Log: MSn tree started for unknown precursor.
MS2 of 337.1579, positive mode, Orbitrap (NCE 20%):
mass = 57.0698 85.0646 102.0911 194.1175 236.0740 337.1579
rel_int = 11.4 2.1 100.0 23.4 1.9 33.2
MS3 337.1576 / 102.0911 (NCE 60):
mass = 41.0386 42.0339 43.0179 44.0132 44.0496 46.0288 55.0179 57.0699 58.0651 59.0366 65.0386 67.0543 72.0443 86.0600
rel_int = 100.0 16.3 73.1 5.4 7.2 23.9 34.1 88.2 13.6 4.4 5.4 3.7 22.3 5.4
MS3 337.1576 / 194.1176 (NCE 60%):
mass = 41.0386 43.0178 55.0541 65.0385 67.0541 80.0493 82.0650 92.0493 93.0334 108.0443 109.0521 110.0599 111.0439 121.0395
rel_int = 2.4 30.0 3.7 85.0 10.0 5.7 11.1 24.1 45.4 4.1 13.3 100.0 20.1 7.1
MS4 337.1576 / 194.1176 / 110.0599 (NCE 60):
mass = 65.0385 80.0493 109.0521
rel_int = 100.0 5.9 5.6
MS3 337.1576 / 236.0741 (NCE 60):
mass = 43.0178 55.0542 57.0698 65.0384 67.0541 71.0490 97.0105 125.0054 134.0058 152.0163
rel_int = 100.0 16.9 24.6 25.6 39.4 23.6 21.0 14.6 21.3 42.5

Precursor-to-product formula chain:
C17H25N2O3S+, minus C12H13NO2S gives C5H12NO+
C17H25N2O3S+, minus C6H9NOS gives C11H16NO2+, minus C5H8O gives C6H8NO+
C17H25N2O3S+, minus C5H11NO gives C12H14NO2S+
Adduct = [M+H]+
Formula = C17H24N2O3S
Smiles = CC(C)(C)C(=O)NC(=S)Nc1ccc(OCC2CCCO2)cc1
